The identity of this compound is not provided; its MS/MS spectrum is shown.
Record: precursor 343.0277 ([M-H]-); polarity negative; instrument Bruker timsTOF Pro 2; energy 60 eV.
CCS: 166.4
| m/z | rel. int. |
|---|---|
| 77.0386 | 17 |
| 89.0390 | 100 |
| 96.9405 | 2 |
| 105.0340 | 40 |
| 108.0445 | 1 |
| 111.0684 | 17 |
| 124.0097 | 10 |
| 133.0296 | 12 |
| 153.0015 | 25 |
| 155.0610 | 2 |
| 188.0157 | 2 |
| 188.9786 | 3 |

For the [M-H]- case the neutral comes to 343.0277 + 1.0073 = 344.0350 Da.
Filtering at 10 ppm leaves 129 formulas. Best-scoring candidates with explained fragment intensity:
C12H13ClN4O4S +1.1 ppm, 100%
C11H11ClFN6O2P -1.1 ppm, 100%
C11H13N4O5PS +1.6 ppm, 99%
C9H15F2N4O2PS2 +2.2 ppm, 100%
C9H14ClFN4O5S -2.2 ppm, 100%
Rather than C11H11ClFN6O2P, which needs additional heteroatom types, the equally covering C12H13ClN4O4S is selected (+1.1 ppm, RDBE 8).
Working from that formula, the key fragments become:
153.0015 C7H5O2S-, loss of C5H7ClN4O2
133.0296 C8H5O2-, loss of C4H7ClN4O2S
111.0684 C4H7N4-, loss of C8H5ClO4S
105.0340 C7H5O-, loss of C5H7ClN4O3S
89.0390 C7H5-, loss of C5H7ClN4O4S
Likely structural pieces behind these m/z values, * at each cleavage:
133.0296 *c1cc(*)c(C)c(C(=O)O)c1
111.0684 *Nc1nnn(C)c1C
So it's Cc1c(Cl)cc(S(=O)(=O)Nc2nnn(C)c2C)cc1C(=O)O, which fits C12H13ClN4O4S.
